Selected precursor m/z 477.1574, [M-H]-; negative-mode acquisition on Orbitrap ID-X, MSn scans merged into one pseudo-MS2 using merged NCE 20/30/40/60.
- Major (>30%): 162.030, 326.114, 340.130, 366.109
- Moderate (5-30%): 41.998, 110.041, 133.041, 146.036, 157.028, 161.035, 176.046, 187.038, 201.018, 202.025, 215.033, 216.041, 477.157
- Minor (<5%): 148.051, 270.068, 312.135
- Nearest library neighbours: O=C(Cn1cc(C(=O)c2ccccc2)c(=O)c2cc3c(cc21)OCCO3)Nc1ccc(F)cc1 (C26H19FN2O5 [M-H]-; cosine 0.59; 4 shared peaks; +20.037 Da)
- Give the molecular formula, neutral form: C25H23FN4O5
- Give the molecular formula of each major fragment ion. 366.109 C19H16N3O5-, 340.130 C18H18N3O4-, 326.114 C17H16N3O4-, 215.033 C10H5N3O3-, 162.030 C7H4N3O2-
- Give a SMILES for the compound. COc1ccc(CCn2c(=O)c3ncccc3n(CC(=O)Nc3ccc(F)cc3)c2=O)cc1OC
